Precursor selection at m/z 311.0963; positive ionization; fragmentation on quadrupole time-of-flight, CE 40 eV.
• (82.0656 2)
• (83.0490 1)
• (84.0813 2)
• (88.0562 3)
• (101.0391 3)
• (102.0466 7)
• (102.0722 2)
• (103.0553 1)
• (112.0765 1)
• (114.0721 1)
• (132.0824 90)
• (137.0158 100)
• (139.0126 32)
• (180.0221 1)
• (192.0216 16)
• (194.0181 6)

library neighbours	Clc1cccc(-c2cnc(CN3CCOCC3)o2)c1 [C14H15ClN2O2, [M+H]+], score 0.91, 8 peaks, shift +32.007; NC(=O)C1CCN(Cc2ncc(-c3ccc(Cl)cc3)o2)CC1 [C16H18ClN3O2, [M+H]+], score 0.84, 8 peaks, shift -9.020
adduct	[M+H]+
formula	C15H16ClFN2O2
smiles	OCC1CC(F)CN1Cc1ncc(-c2cccc(Cl)c2)o1
